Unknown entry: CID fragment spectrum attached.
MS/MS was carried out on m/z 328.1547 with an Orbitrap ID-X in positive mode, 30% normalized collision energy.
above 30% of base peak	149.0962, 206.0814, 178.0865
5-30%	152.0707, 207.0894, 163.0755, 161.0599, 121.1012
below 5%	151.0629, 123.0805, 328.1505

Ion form [M+H]+; neutral M computed as 328.1547 - 1.0073 = 327.1474.
Candidates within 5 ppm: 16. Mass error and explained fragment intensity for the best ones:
C19H21NO4 +1.1 ppm, 100%
C9H19F2N7O4 +2.3 ppm, 90%
C16H22FNO5 -2.4 ppm, 100%
C14H22ClN5O2 +3.7 ppm, 100%
C13H22N5O3P +4.3 ppm, 100%
Tied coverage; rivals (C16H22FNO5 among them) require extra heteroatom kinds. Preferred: C19H21NO4, +1.1 ppm, RDBE 10.
Top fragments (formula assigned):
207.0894 C11H13NO3+, loss of C8H9O
206.0814 C11H12NO3+, loss of C8H10O
178.0865 C10H12NO2+, loss of C9H10O2
163.0755 C10H11O2+, loss of C9H11NO2
161.0599 C10H9O2+, loss of C9H13NO2
152.0707 C8H10NO2+, loss of C11H12O2
149.0962 C10H13O+, loss of C9H9NO3
Portions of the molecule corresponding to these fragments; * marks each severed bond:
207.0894 *C(C)C(=O)Nc1ccc2c(c1)OCCO2
206.0814 *C(C)C(=O)Nc1ccc2c(c1)OCCO2
152.0707 *Nc1ccc2c(c1)OCCO2
149.0962 *C(C)Oc1cc(C)cc(C)c1
Final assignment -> N-(2,3-dihydro-1,4-benzodioxin-6-yl)-2-(3,5-dimethylphenoxy)propanamide, C19H21NO4, Cc1cc(C)cc(OC(C)C(=O)Nc2ccc3c(c2)OCCO3)c1
